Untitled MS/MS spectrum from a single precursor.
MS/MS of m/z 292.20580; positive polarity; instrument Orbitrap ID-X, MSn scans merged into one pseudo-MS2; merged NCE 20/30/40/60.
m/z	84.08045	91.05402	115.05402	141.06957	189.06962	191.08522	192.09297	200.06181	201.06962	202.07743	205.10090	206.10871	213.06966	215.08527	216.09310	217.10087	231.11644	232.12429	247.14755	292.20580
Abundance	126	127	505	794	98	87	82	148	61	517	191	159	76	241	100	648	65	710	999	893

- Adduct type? [M+H]+
- Which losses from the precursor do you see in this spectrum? C2H7N (dimethylamine or ethylamine) to 247.14755
- Elemental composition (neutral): C21H25N
- SMILES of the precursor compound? CN(C)CCC=C1c2ccccc2C(C)(C)c2ccccc21
- Compound: Melitracen
